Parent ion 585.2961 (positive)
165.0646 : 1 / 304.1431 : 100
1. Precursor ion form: [2M+Na]+
2. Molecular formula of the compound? C14H20FN3O2
3. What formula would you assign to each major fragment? 304.1431 C14H20FN3NaO2+
4. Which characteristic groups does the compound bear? amide; urea; benzene ring; aryl fluoride
5. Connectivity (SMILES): c1ccc(F)cc1CCNC(=O)NCC(C)(C)C(N)=O
6. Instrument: Bruker timsTOF Pro 2
7. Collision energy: stepped 20/40/60 eV
8. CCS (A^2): 233.2
